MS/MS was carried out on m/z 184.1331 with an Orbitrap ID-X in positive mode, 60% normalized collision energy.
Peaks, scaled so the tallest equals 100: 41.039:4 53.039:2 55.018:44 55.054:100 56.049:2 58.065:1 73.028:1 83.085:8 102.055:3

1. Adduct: [M+H]+
2. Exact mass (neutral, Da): 183.1259
3. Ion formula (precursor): C10H18NO2+
4. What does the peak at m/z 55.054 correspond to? C4H7+
5. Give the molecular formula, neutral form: C10H17NO2
6. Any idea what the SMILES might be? C1CCCC(N2CC(C(=O)O)C2)C1
7. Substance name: 1-cyclohexylazetidine-3-carboxylic acid
